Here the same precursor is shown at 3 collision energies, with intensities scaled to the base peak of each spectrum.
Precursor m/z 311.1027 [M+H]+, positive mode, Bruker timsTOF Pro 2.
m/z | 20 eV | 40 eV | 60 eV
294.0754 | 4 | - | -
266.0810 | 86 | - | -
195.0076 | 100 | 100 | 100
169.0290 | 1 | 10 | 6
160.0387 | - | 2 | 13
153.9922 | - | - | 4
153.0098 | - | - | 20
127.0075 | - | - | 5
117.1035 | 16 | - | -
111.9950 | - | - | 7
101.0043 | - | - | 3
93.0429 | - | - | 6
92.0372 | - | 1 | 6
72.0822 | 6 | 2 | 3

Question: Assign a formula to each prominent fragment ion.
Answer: 266.0810 C11H13ClN5O+, 195.0076 C7H4ClN4O+, 117.1035 C5H13N2O+
Question: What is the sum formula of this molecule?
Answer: C12H15ClN6O2
Question: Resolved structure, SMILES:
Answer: CC(C)C(NC(=O)Nc1nc2cc(Cl)ccn2n1)C(N)=O
